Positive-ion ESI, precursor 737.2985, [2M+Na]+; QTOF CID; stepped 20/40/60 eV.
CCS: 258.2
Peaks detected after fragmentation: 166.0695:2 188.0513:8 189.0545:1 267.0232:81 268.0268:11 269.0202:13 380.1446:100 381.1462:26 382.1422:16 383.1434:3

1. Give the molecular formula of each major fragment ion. 267.0232 C9H12N2NaO2S2+, 188.0513 C9H11NNaS+
2. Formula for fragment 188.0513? C9H11NNaS+
3. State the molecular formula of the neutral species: C16H27N3O2S2
4. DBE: 5
5. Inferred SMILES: Cc1csc(C2(NS(=O)(=O)N(C)C3CCCCC3)CCCC2)n1
